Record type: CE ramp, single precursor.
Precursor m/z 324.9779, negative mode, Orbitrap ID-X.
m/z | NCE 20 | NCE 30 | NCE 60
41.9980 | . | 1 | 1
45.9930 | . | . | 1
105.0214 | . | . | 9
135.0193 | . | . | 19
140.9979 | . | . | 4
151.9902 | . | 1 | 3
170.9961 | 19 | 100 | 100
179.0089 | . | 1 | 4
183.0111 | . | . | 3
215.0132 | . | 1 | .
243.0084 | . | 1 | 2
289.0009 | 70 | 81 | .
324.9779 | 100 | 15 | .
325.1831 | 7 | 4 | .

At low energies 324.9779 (C13H7Cl2N2O4-) dominates the spectrum; 170.9961 (C6H4ClN2O2-) does so at high energies.
Adduct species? [M-H]-. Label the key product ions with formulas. 289.0009 C13H6ClN2O4-, 170.9961 C6H4ClN2O2-. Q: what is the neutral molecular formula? C13H8Cl2N2O4. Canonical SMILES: O=C(Nc1ccc([N+](=O)[O-])cc1Cl)c1cc(Cl)ccc1O. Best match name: niclosamide.
